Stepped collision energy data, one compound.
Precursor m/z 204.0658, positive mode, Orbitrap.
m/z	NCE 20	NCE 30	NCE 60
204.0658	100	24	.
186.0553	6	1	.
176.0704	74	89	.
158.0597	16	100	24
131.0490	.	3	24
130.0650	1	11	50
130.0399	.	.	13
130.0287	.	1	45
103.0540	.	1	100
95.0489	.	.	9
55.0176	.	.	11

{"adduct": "[M+H]+", "fragments": "176.0704 C10H10NO2+; 158.0597 C10H8NO+; 130.0650 C9H8N+", "formula": "C11H9NO3", "smiles": "Cc1c(C(=O)O)[nH]c(=O)c2ccccc12", "name": "4-Methyl-1-oxo-1,2-dihydroisoquinoline-3-carboxylic acid"}
